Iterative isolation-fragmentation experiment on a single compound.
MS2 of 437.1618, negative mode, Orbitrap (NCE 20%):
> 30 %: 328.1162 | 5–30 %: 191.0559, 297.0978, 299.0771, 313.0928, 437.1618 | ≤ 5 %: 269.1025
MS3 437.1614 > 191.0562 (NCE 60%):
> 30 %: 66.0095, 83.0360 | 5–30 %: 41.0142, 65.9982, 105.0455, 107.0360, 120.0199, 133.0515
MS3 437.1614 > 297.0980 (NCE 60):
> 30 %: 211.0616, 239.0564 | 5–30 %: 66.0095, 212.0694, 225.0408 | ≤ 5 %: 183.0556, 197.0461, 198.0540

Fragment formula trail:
C23H22FN4O4- -(C15H15FO2)-> C8H7N4O2-
C23H22FN4O4- -(C8H9FO)-> C15H13N4O3-
adduct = [M-H]-
formula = C23H23FN4O4
smiles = C1(c2ccc(OCc3ccccc3F)c(OCC)c2)C(C(=O)OC)=C(C)Nc2ncnn21
